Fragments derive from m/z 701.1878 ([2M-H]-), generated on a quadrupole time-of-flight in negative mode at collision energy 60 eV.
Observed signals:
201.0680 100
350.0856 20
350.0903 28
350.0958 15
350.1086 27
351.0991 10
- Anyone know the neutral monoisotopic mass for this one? 351.0977
- Formula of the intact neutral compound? C12H16F3N5O2S
- Which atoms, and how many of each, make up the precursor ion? C24H31F6N10O4S2-
- Rings/DBs: 6
